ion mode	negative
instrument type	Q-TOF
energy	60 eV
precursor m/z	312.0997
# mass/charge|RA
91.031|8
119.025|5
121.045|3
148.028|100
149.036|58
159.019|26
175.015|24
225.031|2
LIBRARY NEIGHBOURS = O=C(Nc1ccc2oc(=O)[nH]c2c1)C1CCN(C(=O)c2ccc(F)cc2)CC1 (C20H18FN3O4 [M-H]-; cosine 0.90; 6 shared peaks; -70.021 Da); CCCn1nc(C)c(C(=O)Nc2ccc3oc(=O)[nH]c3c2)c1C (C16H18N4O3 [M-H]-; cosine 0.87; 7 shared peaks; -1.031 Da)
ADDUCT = [M-H]-
CANDIDATE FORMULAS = C13H16FN3O5 (-1.3 ppm), C12H22F2NO2PS (-2.3 ppm), C16H15N3O4 (+2.3 ppm), C19H14F3N (-2.7 ppm), C13H22ClF2NOS (-2.9 ppm); 45 CHNOPSFCl formulas within 10 ppm
FORMULA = C16H15N3O4
SMILES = CC(C)Oc1cccnc1C(=O)Nc1ccc2oc(=O)[nH]c2c1
